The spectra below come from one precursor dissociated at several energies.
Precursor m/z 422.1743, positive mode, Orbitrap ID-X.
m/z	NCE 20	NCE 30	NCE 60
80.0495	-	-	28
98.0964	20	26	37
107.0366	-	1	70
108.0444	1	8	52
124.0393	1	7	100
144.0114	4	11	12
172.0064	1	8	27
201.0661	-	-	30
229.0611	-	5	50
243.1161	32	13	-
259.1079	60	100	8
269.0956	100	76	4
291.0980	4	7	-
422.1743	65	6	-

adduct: [M+H]+
fragments: 269.0956 C12H17N2O3S+, 259.1079 C14H15N2O3+, 243.1161 C11H19N2O2S+, 172.0064 C6H6NO3S+, 144.0114 C5H6NO2S+, 108.0444 C6H6NO+, 107.0366 C6H5NO+, 98.0964 C6H12N+
formula: C20H27N3O5S
name: N-(2,5-dimethoxyphenyl)-1-methyl-4-[(3-methylpiperidin-1-yl)sulfonyl]-1H-pyrrole-2-carboxamide
smiles: COc1ccc(OC)c(NC(=O)c2cc(S(=O)(=O)N3CCCC(C)C3)cn2C)c1
